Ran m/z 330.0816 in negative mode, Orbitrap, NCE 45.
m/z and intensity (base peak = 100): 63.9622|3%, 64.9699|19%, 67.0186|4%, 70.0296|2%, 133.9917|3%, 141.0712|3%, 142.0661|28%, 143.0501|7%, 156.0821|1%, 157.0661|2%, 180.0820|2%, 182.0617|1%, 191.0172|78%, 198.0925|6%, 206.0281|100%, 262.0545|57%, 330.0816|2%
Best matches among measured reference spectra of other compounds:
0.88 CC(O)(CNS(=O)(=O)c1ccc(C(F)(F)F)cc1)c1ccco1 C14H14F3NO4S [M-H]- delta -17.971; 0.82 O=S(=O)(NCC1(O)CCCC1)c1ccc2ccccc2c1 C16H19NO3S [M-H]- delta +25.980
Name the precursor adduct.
[M-H]-
Formulas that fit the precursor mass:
C9H17Cl2F2N7 (-0.5 ppm), C16H15FN3O2P (+0.9 ppm), C17H17NO4S (+3.2 ppm), C9H22ClN5O2S2 (-4.4 ppm); 31 CHNOPSFCl formulas within 5 ppm
Identify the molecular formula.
C17H17NO4S
Can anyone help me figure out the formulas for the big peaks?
262.0545 C13H12NO3S-, 206.0281 C10H8NO2S-, 191.0172 C10H7O2S-, 67.0186 C4H3O-, 64.9699 HO2S-
What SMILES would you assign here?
CC(O)(CNS(=O)(=O)c1cccc2ccccc12)c1ccco1
